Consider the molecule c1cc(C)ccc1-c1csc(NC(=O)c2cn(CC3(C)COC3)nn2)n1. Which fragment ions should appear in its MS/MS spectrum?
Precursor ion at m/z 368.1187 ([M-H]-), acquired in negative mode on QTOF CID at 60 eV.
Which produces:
147.027 [100]
188.041 [96] [C10H8N2S-]
187.034 [60] [C10H7N2S-]
174.038 [35] [C10H8NS-]
181.077 [20]
213.049 [17]
196.088 [13]
70.983 [9]
